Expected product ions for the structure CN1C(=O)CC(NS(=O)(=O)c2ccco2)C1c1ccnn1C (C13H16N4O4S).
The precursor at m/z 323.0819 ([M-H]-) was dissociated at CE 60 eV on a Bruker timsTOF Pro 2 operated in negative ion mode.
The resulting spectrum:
mz,intensity,formula
67.020,10,C4H3O-
68.015,3,C3H2NO-
77.966,100,NO2S-
79.019,3,C5H3O-
130.981,7,C4H3O3S-
134.025,3,
145.992,22,C4H4NO3S-
Ion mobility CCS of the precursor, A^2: 169.6
